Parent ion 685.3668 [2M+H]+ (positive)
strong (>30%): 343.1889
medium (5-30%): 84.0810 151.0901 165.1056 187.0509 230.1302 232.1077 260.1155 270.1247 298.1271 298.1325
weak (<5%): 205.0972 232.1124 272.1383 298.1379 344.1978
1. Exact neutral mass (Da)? 342.1804
2. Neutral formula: C17H22N6O2
3. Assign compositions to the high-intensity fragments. 343.1889 C17H23N6O2+; 260.1155 C12H14N5O2+; 84.0810 C5H10N+
4. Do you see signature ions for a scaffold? 84.0810 = tetrahydropyridinium (piperidine type)
5. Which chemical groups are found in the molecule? amide; secondary amine; benzene ring; piperidine
6. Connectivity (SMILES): N(CC)C(=O)c1ccc(NC(=O)c2cn(C3CCNCC3)nn2)cc1
7. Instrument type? Bruker timsTOF Pro 2
8. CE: 40 eV
9. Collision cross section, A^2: 274.0
